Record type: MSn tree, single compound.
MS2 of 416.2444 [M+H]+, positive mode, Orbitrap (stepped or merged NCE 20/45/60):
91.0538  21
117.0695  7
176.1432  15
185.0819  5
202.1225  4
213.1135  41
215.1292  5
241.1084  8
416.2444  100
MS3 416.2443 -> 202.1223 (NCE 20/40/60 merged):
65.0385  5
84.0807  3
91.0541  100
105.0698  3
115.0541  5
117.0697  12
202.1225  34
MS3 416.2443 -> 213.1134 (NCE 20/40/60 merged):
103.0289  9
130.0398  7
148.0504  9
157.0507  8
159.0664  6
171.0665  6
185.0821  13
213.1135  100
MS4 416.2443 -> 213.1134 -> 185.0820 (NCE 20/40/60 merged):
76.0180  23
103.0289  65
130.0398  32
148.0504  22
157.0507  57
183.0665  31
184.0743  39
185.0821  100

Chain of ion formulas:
C25H30N5O+ -(C12H14N4)-> C13H16NO+
C25H30N5O+ -(C13H17NO)-> C12H13N4+ -(C2H4)-> C10H9N4+
Question: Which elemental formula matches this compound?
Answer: C25H29N5O
Question: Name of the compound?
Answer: 3-(4-BENZYLPIPERIDINE-1-CARBONYL)-1-{PYRIDO[2,3-B]PYRAZIN-7-YL}PIPERIDINE
Question: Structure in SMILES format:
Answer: O=C(C1CCCN(c2cnc3nccnc3c2)C1)N1CCC(Cc2ccccc2)CC1
